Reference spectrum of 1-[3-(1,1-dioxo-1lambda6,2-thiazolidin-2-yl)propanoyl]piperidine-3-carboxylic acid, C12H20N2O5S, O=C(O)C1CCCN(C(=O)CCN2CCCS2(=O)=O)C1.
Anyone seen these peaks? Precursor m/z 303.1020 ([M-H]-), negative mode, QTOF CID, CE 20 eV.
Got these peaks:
303.1026 / 38%
182.0827 / 100%
138.0931 / 8%
128.0719 / 3%
120.0129 / 24%
CCS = 163.5
